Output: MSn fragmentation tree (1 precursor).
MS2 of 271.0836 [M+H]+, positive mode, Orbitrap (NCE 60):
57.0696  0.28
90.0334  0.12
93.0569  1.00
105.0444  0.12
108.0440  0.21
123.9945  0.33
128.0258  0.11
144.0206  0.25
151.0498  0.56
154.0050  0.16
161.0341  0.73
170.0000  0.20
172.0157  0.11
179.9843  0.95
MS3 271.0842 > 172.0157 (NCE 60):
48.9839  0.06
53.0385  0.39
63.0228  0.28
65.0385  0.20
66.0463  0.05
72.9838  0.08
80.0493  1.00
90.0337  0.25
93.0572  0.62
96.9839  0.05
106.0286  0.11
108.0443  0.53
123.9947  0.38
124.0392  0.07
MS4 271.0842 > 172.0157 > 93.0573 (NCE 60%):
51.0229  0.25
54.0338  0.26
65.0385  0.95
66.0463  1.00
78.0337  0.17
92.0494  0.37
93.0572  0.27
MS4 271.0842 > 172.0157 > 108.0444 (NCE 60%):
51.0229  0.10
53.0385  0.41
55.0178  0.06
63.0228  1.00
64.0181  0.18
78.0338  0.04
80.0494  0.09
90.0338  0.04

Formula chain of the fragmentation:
C12H16ClN2O3+ -(C5H9NO)-> C7H7ClNO2+ -(CClO2)-> C6H7N+
C12H16ClN2O3+ -(C5H9NO)-> C7H7ClNO2+ -(CHClO)-> C6H6NO+
{"formula": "C12H15ClN2O3", "smiles": "CC(C)(C)NC(=O)Nc1cc(C(=O)O)ccc1Cl"}
